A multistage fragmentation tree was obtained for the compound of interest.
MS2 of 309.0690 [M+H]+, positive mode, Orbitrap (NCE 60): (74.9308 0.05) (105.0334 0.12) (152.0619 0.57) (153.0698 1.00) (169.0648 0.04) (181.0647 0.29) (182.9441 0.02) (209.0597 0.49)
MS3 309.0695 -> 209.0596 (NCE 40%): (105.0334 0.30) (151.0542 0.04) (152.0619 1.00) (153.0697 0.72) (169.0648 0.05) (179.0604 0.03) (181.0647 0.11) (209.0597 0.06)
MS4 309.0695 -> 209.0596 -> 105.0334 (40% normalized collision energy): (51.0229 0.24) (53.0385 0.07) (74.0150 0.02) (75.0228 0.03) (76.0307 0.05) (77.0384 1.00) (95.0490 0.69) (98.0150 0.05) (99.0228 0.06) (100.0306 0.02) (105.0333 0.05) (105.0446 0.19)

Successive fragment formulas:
C17H13N2O2S+ -(C3H4N2S)-> C14H9O2+ -(C7H4O)-> C7H5O+
Which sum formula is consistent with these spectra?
C17H12N2O2S
What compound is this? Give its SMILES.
O=C(Nc1nccs1)c1ccc(C(=O)c2ccccc2)cc1
